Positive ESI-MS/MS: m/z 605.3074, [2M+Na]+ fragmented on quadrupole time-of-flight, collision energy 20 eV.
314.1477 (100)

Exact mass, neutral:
291.1583
Provide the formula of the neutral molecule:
C15H21N3O3
Calculated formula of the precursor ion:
C30H42N6NaO6+
